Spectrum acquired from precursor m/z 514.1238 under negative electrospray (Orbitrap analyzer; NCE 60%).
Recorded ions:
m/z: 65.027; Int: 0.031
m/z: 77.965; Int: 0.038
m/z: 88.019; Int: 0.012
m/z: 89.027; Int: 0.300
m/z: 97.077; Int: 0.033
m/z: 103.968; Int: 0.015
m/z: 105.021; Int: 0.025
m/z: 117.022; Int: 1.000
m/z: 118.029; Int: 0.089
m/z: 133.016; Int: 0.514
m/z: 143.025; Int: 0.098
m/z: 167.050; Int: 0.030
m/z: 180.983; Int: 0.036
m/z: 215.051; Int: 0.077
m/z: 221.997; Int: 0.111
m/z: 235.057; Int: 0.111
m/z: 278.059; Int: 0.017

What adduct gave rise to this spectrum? [M-H]-. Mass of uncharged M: 515.1326. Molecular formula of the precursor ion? C25H22F2N3O5S-. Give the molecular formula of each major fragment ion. 118.029 C7H4NO-; 117.022 C7H3NO-; 97.077 C5H9N2-; 89.027 C6H3N-; 77.965 NO2S-; 65.027 C4H3N-. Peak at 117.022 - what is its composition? C7H3NO-. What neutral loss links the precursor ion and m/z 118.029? C18H18F2N2O4S. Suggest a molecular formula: C25H23F2N3O5S. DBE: 15. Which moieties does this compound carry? nitrile; sulfonamide; urea; benzene ring. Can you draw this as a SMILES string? CC(C)(C)NC(=O)NS(=O)(=O)c1cc(C#N)ccc1Oc1cccc(-c2ccc(OC(F)F)cc2)c1.
